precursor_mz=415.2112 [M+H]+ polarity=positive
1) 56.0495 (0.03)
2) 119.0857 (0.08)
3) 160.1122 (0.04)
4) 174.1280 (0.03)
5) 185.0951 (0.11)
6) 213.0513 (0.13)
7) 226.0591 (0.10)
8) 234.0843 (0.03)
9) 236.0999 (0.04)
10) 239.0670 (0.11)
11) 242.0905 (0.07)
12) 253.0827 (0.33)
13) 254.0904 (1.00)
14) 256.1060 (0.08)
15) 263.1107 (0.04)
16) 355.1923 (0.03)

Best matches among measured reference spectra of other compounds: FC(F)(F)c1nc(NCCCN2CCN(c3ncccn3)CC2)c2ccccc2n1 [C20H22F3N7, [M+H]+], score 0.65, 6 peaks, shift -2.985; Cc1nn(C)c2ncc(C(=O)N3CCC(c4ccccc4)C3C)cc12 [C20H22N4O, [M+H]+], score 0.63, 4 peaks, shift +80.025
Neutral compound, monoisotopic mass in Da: 414.2031
Composition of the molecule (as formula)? C23H25F3N4
Sum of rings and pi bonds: 12
Any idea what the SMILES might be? FC(F)(F)c1c(CN2CCC(c3ccccc3)CC2)ccn2c(CC3CC3)nnc12
MS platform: Orbitrap ID-X
Energy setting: NCE 45%
